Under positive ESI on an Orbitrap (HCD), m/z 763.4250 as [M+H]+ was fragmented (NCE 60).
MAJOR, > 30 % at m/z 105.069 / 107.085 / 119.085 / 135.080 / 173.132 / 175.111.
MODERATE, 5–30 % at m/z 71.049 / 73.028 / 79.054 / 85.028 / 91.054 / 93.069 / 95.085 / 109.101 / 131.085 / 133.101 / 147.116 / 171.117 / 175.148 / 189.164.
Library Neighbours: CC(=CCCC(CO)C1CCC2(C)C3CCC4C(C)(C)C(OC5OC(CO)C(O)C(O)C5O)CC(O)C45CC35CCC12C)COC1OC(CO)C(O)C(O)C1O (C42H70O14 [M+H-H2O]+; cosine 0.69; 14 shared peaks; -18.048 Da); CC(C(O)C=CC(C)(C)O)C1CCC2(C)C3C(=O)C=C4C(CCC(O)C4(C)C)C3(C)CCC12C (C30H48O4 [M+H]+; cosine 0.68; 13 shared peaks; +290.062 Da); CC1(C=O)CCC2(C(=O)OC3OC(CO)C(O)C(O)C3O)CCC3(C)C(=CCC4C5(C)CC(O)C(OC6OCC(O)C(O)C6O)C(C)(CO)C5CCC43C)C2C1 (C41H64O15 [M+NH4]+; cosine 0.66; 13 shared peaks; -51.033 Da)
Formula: C41H62O13
Class: Lipids and lipid-like molecules > Steroids and steroid derivatives
Np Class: Terpenoids; Triterpenoids; Cucurbitane triterpenoids
Groups: ketone; alcohol; glycoside; steroid-type tetracycle
Name: Picfeltarraenin IA
Smiles: CC(C)C1=CC(=O)C(C)(C2C(O)CC3(C)C4CC=C5C(CCC(OC6OCC(O)C(O)C6OC6OC(C)C(O)C(O)C6O)C5(C)C)C4(C)C(=O)CC23C)O1
Reported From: Picria felterrae
